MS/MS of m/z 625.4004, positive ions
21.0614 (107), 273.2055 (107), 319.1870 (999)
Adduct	[2M+H]+
Formula	C18H24N4O
Smiles	Cn1c(CN(Cc2cccc(O)c2)CC2CC2)nnc1C1CC1
Instrument	Bruker timsTOF Pro 2
Collision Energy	40 eV
Ccs	242.4
